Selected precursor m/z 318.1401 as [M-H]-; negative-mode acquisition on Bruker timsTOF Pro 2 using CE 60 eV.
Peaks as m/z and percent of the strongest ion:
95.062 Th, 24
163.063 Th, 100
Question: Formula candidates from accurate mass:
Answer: C16H27Cl2NO (+1.3 ppm), C12H22FN5O2S (-1.4 ppm), C15H21N5OS (+2.2 ppm), C13H26N3O2PS (-3.0 ppm), C14H26ClN3OS (-3.6 ppm); 32 CHNOPSFCl formulas within 10 ppm
Question: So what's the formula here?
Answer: C15H21N5OS
Question: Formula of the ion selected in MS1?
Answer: C15H20N5OS-
Question: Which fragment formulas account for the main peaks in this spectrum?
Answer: 95.062 C5H7N2-
Question: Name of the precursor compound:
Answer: N-[5-(cyclohexylmethyl)-1,3,4-thiadiazol-2-yl]-1,3-dimethyl-1H-pyrazole-5-carboxamide
Question: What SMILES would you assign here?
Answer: Cc1cc(C(=O)Nc2nnc(CC3CCCCC3)s2)n(C)n1
